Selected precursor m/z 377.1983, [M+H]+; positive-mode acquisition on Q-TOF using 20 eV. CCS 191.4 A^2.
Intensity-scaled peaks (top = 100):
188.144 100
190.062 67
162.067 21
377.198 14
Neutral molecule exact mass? 376.1899
Formula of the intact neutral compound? C22H24N4O2
What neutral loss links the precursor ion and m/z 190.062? C13H17N
Ring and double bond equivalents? 13
SMILES: Cc1[nH]c2ccnn2c(=O)c1CC(=O)N1c2ccccc2C2(C)CCCCC12
